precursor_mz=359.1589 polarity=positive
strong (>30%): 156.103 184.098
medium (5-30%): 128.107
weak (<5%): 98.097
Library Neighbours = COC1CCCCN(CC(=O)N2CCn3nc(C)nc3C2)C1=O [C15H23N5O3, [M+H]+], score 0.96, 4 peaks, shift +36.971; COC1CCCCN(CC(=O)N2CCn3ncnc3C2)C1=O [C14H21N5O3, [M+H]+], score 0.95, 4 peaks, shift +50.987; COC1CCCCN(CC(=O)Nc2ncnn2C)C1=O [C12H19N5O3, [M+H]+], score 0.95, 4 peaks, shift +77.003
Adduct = [M+H]+
Neutral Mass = 358.1504
Formula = C17H21F3N2O3
Smiles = COC1CCCCN(CC(=O)NCCc2ccc(F)c(F)c2F)C1=O
Instrument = Bruker timsTOF Pro 2
Collision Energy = 20 eV
Ccs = 173.7
